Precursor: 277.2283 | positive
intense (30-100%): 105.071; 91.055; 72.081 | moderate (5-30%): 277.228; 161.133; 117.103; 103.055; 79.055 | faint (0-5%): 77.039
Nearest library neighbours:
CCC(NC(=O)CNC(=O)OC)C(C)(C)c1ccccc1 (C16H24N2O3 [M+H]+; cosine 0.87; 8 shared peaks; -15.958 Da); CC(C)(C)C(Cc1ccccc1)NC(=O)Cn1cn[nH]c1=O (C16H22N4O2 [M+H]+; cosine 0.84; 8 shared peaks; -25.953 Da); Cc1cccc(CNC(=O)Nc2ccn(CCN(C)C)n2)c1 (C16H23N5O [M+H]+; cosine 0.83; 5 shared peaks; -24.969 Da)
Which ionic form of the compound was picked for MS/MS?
[M+H]+
Formulas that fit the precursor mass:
C15H33O2P (-2.9 ppm), C17H28N2O (+3.1 ppm), C16H33ClO (-3.5 ppm), C10H25FN8 (+8.7 ppm); 6 CHNOPSFCl formulas within 10 ppm
Best-fit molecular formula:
C17H28N2O
Major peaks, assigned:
161.133 C12H17+; 117.103 C5H13N2O+; 105.071 C8H9+; 91.055 C7H7+; 72.081 C4H10N+
Which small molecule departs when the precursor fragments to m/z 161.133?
C5H12N2O
Structure, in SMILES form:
CCC(NC)C(=O)NC(CC(C)(C)C)c1ccccc1
Which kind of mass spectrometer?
Bruker timsTOF Pro 2
Energy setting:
20/40/60 eV combined
Collision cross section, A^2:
176.3
